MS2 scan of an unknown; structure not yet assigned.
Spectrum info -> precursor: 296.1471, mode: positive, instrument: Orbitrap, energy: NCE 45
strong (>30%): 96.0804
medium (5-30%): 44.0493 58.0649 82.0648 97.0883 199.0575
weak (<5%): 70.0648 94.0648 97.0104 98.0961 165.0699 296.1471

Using [M+H]+, the arithmetic 296.1471 - 1.0073 gives 295.1398 Da for M.
A 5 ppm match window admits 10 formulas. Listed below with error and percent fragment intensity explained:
C13H20F3NO3 +1.0 ppm, 97%
C19H21NS +1.2 ppm, 100%
C11H17N7O3 +1.8 ppm, 97%
C9H19F2N7S +2.5 ppm, 98%
C16H22FNOS -2.7 ppm, 93%
The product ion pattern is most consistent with C19H21NS (mass error +1.2 ppm, RDBE 10).
Peak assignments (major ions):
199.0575 C13H11S+, loss of C6H11N
97.0883 C6H11N+, loss of C13H11S
96.0804 C6H10N+, loss of C13H12S
82.0648 C5H8N+, loss of C14H14S
58.0649 C3H8N+, loss of C16H14S
Substructures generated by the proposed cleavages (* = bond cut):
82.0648 *CCN(C)CC*
Which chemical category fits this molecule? Cycloheptathiophenes
On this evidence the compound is Pizotifen (C19H21NS), SMILES CN1CCC(=C2c3ccccc3CCc3sccc32)CC1.
